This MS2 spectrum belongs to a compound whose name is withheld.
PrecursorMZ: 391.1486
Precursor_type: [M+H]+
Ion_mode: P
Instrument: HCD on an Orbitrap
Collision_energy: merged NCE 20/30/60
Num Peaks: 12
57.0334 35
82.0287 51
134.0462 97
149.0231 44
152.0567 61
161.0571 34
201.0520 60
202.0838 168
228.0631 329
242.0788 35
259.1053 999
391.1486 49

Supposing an [M+H]+ ion, M works out to 391.1486 - 1.0073 = 390.1413 Da.
69 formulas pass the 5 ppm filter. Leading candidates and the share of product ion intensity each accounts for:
C18H17F3N6O -0.7 ppm, 98%
C13H23N6O6P -0.9 ppm, 97%
C15H18N8O5 +3.4 ppm, 100%
With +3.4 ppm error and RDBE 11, C15H18N8O5 fits the fragments better than the alternatives.
Fragment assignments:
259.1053 C10H11N8O+, loss of an anhydropentose (C5H8O4)
242.0788 C10H8N7O+, loss of C5H11NO4
228.0631 C9H6N7O+, loss of C6H13NO4
202.0838 C8H8N7+, loss of C7H11NO5
134.0462 C5H4N5+, loss of C10H15N3O5
57.0334 C3H5O+, loss of C12H14N8O4
Substructure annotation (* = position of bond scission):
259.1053 *n1cnc2c(N)nc(-n3cc(C(=O)NC)cn3)nc21
242.0788 *c1nc(-n2cc(C(=O)NC)cn2)nc2c1ncn2*
228.0631 *C(=O)c1cnn(-c2nc(N)c3ncn(*)c3n2)c1
202.0838 *c1cnn(-c2nc(N)c3ncn(*)c3n2)c1
What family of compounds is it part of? Nucleosides, nucleotides, and analogues / Purine nucleosides
Verdict: Regadenoson, formula C15H18N8O5, SMILES CNC(=O)c1cnn(-c2nc(N)c3ncn(C4OC(CO)C(O)C4O)c3n2)c1.
